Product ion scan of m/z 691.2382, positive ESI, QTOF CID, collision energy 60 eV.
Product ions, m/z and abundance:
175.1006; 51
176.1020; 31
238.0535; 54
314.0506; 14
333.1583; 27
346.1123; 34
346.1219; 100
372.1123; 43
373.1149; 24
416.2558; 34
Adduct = [2M+H]+
Formula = C17H19N3O3S
Rdbe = 10
Smiles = Cc1ccc(NS(=O)(=O)c2ccc(N3CCCC3=O)cc2C)nc1
